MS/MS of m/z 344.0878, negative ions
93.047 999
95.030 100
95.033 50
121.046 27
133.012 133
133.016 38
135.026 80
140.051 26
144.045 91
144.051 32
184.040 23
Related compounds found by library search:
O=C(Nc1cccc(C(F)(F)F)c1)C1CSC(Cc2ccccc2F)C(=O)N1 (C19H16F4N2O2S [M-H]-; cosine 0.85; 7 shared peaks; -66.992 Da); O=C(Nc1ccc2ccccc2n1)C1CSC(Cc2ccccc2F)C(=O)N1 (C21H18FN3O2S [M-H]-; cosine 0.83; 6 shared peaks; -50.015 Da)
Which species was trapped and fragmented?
[M-H]-
exact_mass_neutral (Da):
345.0947
Formula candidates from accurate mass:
C17H16FN3O2S (+1.0 ppm), C9H21ClN5O5P (-5.2 ppm), C12H25ClNO4PS (+5.9 ppm); 81 CHNOPSFCl formulas within 10 ppm
Elemental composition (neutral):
C17H16FN3O2S
Fragmentation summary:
144.045 C9H6NO-, 133.012 C8H5S-, 95.030 C6H4F-
Structure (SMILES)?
O=C(Nc1ccccn1)C1CSC(Cc2ccccc2F)C(=O)N1
Instrument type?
Bruker timsTOF Pro 2
Collision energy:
60 eV
CCS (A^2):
183.3
